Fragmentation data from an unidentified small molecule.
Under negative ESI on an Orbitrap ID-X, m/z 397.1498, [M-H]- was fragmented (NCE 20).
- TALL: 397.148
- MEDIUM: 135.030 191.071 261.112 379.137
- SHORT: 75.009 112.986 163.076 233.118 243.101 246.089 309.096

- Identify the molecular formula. C19H26O9
- Annotated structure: C=C(COC(=O)C(O)C(O)CO)C12OC1C1(C)C(=CC2=O)C(O)C(O)CC1C
